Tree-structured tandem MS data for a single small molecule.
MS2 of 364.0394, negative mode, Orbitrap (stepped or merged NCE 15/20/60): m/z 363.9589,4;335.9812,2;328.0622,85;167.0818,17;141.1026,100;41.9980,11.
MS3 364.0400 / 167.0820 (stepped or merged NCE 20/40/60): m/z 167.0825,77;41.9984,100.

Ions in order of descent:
C14H17Cl3N3O2-, minus C6H6Cl3N gives C8H11N2O2-
Q: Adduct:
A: [M+Cl]-
Q: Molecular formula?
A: C14H17Cl2N3O2
Q: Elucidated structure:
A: O=C(NNC(=O)C1CCCCC1)Nc1ccc(Cl)c(Cl)c1
